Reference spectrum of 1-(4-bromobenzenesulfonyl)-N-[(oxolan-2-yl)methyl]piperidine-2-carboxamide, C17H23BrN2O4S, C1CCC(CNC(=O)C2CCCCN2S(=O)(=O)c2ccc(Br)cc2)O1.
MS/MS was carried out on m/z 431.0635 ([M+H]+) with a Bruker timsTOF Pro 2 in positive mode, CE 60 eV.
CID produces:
peaks = [(154.9500,100,"C6H4Br+"),(220.9095,28),(218.9116,22,"C6H4BrO2S+"),(182.9566,11),(84.0815,7,"C5H10N+"),(303.9865,3,"C10H13BrN2O2S+")]
Collision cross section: 191.5
